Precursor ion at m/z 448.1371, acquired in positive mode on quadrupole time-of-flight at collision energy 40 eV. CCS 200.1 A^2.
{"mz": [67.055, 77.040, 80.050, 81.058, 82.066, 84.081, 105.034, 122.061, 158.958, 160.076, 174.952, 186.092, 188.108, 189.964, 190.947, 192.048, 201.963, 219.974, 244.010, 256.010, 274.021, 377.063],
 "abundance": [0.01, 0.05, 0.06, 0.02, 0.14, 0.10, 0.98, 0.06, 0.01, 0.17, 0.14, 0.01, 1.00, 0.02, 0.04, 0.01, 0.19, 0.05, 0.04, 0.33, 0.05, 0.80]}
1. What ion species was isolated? [M+H]+
2. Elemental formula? C21H25N3O4S2
3. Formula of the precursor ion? C21H26N3O4S2+
4. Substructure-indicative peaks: 105.034 = benzoyl, 84.081 = tetrahydropyridinium (piperidine type), 77.040 = phenyl
5. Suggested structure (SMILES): O=C(NC1CCN(C(=O)c2sccc2S(=O)(=O)N2CCCC2)CC1)c1ccccc1
6. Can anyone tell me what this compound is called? N-{1-[3-(pyrrolidine-1-sulfonyl)thiophene-2-carbonyl]piperidin-4-yl}benzamide
